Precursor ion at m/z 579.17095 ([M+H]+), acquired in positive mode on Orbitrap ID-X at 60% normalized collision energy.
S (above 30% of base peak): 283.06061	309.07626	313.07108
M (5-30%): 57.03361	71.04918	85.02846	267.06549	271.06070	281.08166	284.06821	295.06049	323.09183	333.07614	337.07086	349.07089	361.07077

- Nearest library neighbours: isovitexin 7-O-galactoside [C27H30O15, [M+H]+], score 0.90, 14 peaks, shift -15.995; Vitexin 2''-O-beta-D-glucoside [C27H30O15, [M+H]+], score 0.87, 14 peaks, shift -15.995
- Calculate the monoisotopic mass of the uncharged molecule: 578.1636
- Which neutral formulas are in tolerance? C27H30O14 (+0.2 ppm), C24H31FO15 (-1.8 ppm), C22H40Cl2N2O7S2 (-3.0 ppm), C18H37F2O14PS (+4.7 ppm); 399 CHNOPSFCl formulas within 5 ppm
- Neutral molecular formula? C27H30O14
- Name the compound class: Flavonoid glycosides
- Natural-product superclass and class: Shikimates and Phenylpropanoids; Flavonoids
- Compound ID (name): isovitexin 2''-O-rhamnoside
- Putative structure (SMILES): CC1OC(OC2C(c3c(O)cc4oc(-c5ccc(O)cc5)cc(=O)c4c3O)OC(CO)C(O)C2O)C(O)C(O)C1O
